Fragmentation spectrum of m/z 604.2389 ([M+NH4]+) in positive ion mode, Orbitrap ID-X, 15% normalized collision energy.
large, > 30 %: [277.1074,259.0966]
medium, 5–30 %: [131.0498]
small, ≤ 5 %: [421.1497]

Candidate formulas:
C30H34O12 (+0.1 ppm), C26H35N8O2PS2 (-1.9 ppm), C27H34N6O5S2 (+3.2 ppm); 354 CHNOPSFCl formulas within 5 ppm
Predicted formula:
C30H34O12
Chemical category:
Phenylpropanoids and polyketides > Cinnamic acids and derivatives > Cinnamic acid esters
What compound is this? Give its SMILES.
CC1OC(OCC2OC(OC(=O)C=Cc3ccccc3)C(O)C(O)C2O)C(OC(=O)C=Cc2ccccc2)C(O)C1O
